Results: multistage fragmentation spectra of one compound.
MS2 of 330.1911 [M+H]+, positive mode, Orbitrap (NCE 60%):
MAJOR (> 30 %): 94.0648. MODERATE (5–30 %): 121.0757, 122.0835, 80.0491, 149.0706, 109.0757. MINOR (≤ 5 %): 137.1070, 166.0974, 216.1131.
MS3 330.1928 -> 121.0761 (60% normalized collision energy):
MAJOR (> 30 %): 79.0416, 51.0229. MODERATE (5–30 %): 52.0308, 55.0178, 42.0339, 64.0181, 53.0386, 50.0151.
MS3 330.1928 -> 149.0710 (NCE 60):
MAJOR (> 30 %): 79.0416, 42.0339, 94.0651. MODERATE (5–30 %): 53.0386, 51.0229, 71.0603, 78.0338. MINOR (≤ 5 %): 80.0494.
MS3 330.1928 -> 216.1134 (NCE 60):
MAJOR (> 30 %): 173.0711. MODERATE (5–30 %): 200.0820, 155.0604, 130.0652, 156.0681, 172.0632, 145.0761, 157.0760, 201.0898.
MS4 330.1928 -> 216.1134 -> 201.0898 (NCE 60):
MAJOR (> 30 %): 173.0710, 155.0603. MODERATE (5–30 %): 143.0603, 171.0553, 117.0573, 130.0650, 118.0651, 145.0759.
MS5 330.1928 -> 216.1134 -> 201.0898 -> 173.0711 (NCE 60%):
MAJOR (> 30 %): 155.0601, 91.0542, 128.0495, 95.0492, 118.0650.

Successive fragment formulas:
C17H24N5O2+ -(C10H15N3O2)-> C7H9N2+
C17H24N5O2+ -(C9H15N3O)-> C8H9N2O+
C17H24N5O2+ -(C5H10N2O)-> C12H14N3O+ -(CH3)-> C11H11N3O+ -(CH2N)-> C10H9N2O+
1. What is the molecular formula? C17H23N5O2
2. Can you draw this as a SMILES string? Cc1c(C2OCCC2NC(=O)c2ccnc(N(C)C)c2)cnn1C
